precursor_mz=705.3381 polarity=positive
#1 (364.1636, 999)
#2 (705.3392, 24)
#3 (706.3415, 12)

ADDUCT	[2M+Na]+
FORMULA	C19H23N3O3
FRAGMENTS	364.1636 C19H23N3NaO3+
INSTRUMENT	Bruker timsTOF Pro 2
COLLISION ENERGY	stepped 20/40/60 eV
CCS	261.5
